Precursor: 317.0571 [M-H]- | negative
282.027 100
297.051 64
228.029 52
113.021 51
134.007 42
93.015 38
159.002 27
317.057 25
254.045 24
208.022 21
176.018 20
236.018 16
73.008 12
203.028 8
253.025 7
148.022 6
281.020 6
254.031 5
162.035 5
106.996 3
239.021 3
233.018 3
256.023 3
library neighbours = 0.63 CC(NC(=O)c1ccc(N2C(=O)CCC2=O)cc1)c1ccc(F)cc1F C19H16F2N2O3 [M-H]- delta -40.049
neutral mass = 318.0638
formula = C16H12F2N2OS
fragments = 297.051 C16H10FN2OS-, 282.027 C15H7FN2OS-, 113.021 C6H3F2-
rdbe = 11
name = N-[1-(2,3-difluorophenyl)ethyl]-1,3-benzothiazole-6-carboxamide
smiles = CC(NC(=O)c1ccc2ncsc2c1)c1cccc(F)c1F
instrument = Bruker timsTOF Pro 2
collision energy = 20/40/60 eV combined
ccs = 173.3
